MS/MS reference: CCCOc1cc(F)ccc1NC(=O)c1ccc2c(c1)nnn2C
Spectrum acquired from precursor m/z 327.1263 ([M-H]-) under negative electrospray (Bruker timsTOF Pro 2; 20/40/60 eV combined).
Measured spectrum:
152.015 = 100 [C7H3FNO2-]
327.127 = 78 [C17H16FN4O2-]
284.072 = 37 [C14H9FN4O2-]
285.078 = 20
267.067 = 5
136.021 = 4 [C7H3FNO-]
90.035 = 3 [C6H4N-]
239.062 = 2
